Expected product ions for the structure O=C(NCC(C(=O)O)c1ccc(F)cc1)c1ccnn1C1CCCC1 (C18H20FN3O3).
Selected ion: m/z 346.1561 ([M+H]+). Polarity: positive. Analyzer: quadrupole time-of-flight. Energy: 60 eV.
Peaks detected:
strong (>30%): 95.0248
medium (5-30%): 101.0393 121.0454 [C8H6F+] 138.0719 [C8H9FN+]
weak (<5%): 118.0655 [C8H8N+]
Collision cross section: 180.4
